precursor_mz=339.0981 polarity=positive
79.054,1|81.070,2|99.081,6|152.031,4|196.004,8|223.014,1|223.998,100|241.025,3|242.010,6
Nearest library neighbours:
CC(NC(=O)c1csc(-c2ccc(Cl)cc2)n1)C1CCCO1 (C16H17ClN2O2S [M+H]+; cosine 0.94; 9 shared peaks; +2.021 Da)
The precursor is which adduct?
[M+H]+
Possible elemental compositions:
C19H18N2S2 (-0.9 ppm), C16H16F2N2O2S (+2.3 ppm), C10H16ClF5N4O (-7.3 ppm), C13H20F2N2O2S2 (-7.7 ppm), C12H20Cl2F4N2 (-9.3 ppm); 96 CHNOPSFCl formulas within 10 ppm
Anyone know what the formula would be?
C16H16F2N2O2S
Write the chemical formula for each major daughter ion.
241.025 C10H7F2N2OS+; 223.998 C10H4F2NOS+; 196.004 C9H4F2NS+; 99.081 C6H11O+
SMILES:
CC1(CNC(=O)c2csc(-c3c(F)cccc3F)n2)CCCO1
MS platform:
Bruker timsTOF Pro 2
CE:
40 eV
Collision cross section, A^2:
175.3
